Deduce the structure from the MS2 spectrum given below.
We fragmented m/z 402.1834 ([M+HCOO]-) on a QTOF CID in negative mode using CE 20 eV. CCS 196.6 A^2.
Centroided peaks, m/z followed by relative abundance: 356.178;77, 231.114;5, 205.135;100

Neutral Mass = 357.1853
Neutral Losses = CH2O2 (formic acid from the adduct) to 356.178
Formula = C20H24FN3O2
Rdbe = 10
Groups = amide, urea, benzene ring, aryl fluoride
Smiles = Cc1ccc(C)c(C(C)NC(=O)CNC(=O)NCc2ccc(F)cc2)c1
